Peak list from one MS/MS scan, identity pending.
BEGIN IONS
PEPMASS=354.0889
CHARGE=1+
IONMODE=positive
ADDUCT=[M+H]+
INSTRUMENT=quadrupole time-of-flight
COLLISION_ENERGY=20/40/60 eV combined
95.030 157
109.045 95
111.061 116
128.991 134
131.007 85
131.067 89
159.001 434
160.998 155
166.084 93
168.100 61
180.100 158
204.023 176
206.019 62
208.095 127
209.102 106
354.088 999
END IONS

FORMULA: C15H16ClF4NO2
NAME: 2-(2-chloro-4-fluorophenoxy)-N-[2-(trifluoromethyl)cyclohexyl]acetamide
SMILES: O=C(COc1ccc(F)cc1Cl)NC1CCCCC1C(F)(F)F
